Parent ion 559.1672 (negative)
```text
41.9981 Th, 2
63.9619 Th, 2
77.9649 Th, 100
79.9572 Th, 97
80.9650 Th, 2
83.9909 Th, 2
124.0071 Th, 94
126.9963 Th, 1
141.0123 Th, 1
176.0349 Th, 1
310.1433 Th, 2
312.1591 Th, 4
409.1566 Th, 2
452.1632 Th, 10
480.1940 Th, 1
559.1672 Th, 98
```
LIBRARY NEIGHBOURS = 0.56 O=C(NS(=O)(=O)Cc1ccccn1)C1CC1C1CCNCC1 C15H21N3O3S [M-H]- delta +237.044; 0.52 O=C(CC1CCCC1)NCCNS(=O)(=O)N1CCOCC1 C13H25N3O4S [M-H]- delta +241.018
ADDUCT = [M-H]-
CANDIDATE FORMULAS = C21H39Cl2N4O5PS (-2.0 ppm), C26H32N4O6S2 (-3.3 ppm), C22H34ClF4N4O2PS (-3.6 ppm), C24H32ClF3N6S2 (-4.6 ppm), C18H31ClF6N6O3S (-4.7 ppm); 332 CHNOPSFCl formulas within 5 ppm
FORMULA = C26H32N4O6S2
PRECURSOR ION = C26H31N4O6S2-
FRAGMENTS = 452.1632 C24H26N3O4S-, 79.9572 O3S-, 77.9649 NO2S-
SMILES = c1(CCCN(Cc2nc(C(=O)NS(=O)(=O)NCC)cs2)C(=O)c2cc(OC)c(C)c(OC)c2)ccccc1
INSTRUMENT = Orbitrap ID-X, MSn scans merged into one pseudo-MS2
COLLISION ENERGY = NCE 20/30/40/60 merged
